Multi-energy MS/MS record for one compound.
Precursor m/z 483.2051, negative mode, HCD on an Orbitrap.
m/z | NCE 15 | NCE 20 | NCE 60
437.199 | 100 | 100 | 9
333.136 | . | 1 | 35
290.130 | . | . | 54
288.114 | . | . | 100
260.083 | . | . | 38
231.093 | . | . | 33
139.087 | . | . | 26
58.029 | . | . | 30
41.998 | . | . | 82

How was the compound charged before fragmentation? [M+HCOO]-
Identify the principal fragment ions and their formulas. 437.199 C24H26FN4O3-, 139.087 C7H11N2O-, 58.029 C2H4NO-, 41.998 CNO-
Suggest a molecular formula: C24H27FN4O3
2D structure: c1(CN2C(=O)NC3(CCN(CC(=O)NCCc4ccccc4)CC3)C2=O)ccc(F)cc1
